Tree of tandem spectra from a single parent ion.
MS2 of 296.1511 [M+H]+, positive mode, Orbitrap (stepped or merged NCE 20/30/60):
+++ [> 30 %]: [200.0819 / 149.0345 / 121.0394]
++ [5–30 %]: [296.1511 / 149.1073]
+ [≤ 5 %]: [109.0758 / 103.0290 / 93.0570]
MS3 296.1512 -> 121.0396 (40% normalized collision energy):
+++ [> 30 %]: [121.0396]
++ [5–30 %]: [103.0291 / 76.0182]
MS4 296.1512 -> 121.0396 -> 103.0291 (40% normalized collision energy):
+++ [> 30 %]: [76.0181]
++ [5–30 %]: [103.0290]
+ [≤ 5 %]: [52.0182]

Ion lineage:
C16H18N5O+ -(C10H13N3)-> C6H5N2O+ -(H2O)-> C6H3N2+
Chemical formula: C16H17N5O. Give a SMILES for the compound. Cc1n[nH]c(C)c1C1CCCN1C(=O)c1ccc(C#N)cn1.
